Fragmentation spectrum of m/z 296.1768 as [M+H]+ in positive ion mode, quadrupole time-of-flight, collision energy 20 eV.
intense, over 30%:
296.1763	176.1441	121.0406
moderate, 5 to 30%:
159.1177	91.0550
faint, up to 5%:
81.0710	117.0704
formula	C18H21N3O
smiles	O=C(Nc1cccnc1)N1CCCCCC1c1ccccc1
name	2-phenyl-N-(pyridin-3-yl)azepane-1-carboxamide
